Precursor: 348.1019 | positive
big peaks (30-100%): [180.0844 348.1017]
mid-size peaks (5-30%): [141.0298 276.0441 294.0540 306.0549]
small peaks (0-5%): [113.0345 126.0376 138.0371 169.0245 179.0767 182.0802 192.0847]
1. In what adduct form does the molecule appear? [M+H]+
2. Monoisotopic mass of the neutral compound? 347.0940
3. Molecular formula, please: C16H17N3O4S
4. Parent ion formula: C16H18N3O4S+
5. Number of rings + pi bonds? 10
6. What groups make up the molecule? amide, imide, urea, thioether, benzene ring
7. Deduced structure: CC1CCN(C(=O)CN2C(=O)C(=O)N(C)C2=O)c2ccccc2S1
8. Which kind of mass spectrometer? Bruker timsTOF Pro 2
9. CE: 20 eV
10. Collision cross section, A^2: 173.2
